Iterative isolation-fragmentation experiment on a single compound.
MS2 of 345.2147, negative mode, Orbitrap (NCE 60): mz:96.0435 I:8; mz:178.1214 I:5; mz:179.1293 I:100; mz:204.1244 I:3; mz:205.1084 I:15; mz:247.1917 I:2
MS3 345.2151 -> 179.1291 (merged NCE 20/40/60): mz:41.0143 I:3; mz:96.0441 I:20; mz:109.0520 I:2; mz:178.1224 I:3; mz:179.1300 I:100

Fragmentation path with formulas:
C16H25N8O- -(C7H10N4O)-> C9H15N4-
1. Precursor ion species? [M-H]-
2. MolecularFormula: C16H26N8O
3. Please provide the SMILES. C(C(=O)Nc1n[nH]c(CCC2CCCC2)n1)(C(C)CC)n1cnnn1
